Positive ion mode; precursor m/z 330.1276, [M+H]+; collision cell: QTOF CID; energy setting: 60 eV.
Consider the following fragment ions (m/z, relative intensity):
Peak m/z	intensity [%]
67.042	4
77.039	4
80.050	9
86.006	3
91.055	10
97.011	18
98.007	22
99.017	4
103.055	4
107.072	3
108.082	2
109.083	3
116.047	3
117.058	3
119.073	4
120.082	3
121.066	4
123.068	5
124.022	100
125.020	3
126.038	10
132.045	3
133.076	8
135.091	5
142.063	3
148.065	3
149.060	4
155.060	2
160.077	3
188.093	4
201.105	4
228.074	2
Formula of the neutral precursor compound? C17H19N3O2S. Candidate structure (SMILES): CC(=O)Nc1c(C)ccc(NC(=O)c2cnc(C3CC3)s2)c1C.
